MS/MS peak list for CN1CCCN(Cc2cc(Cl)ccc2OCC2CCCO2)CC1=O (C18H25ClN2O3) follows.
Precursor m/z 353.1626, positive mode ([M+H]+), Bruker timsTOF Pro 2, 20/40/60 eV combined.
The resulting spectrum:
# m/z	RelativeIntensity (%)	Ion
353.163	100	C18H26ClN2O3+
181.043	86	C10H10ClO+
146.074	65
155.027	27	C8H8ClO+
125.016	23	C7H6Cl+
225.069	21	C12H14ClO2+
153.047	20	C9H10Cl+
117.071	20
268.111	18	C14H19ClNO2+
115.055	14
179.027	13	C10H8ClO+
CCS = 178.5
